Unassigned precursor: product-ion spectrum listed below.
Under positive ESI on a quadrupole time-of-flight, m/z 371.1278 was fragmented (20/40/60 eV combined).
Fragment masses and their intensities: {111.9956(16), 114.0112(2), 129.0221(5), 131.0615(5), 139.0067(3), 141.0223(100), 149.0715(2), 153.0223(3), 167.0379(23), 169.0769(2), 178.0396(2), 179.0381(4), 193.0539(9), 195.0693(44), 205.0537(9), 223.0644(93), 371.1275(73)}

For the [M+H]+ case the neutral comes to 371.1278 - 1.0073 = 370.1205 Da.
Exam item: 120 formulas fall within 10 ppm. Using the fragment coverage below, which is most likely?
C13H23FN2O7S -1.3 ppm, 100%
C16H22N2O6S +1.8 ppm, 100%
C17H18N6O2S -1.8 ppm, 100%
C19H19ClN4O2 +2.4 ppm, 100%
C18H19N4O3P +2.8 ppm, 100%
The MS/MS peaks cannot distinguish C19H19ClN4O2 from C16H22N2O6S. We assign C19H19ClN4O2 (+2.4 ppm error, RDBE 12).
Product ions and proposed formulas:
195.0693 C10H12ClN2+, loss of C9H8N2O2
193.0539 C10H10ClN2+, loss of C9H10N2O2
167.0379 C8H8ClN2+, loss of C11H12N2O2
141.0223 C6H6ClN2+, loss of C13H14N2O2
111.9956 C5H3ClN+, loss of C14H17N3O2
Final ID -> COc1ccc(-c2noc(C3CCN(c4ccc(Cl)cn4)CC3)n2)cc1 | C19H19ClN4O2
